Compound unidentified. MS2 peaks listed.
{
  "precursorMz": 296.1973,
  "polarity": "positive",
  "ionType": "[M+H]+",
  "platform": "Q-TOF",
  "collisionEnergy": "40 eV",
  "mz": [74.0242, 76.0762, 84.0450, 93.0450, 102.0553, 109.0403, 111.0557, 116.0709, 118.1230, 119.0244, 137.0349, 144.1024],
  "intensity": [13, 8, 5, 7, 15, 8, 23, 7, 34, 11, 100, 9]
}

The [M+H]+ assignment implies a neutral mass of 296.1973 - 1.0073 = 295.1900 Da.
14 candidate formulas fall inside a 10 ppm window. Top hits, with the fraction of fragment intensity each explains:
C15H25N3O3 +1.5 ppm, 95%
C12H26FN3O4 -2.4 ppm, 36%
C13H30NO4P -4.1 ppm, 36%
C9H26N7O2P +5.0 ppm, 41%
C8H22FN9O2 +6.7 ppm, 38%
Consensus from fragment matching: C15H25N3O3 (+1.5 ppm error, RDBE 5).
Main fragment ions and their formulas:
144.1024 C7H14NO2+, loss of C8H12N2O
137.0349 C6H5N2O2+, loss of C9H21NO
119.0244 C6H3N2O+, loss of C9H23NO2
118.1230 C6H16NO+, loss of C9H10N2O2
111.0557 C5H7N2O+, loss of C10H19NO2
109.0403 C5H5N2O+, loss of C10H21NO2
102.0553 C4H8NO2+, loss of C11H18N2O
93.0450 C5H5N2+, loss of C10H21NO3
76.0762 C3H10NO+, loss of C12H16N2O2
Observed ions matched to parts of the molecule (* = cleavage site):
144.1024 *C(=O)N(CCCO)C(C)C
137.0349 *Oc1ncccc1NC(*)=O
119.0244 *C(=O)Nc1cccnc1*
118.1230 *N(CCCO)C(C)C
Record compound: 3-(3-hydroxypropyl)-3-(propan-2-yl)-1-[2-(propan-2-yloxy)pyridin-3-yl]urea [C15H25N3O3] CC(C)Oc1ncccc1NC(=O)N(CCCO)C(C)C
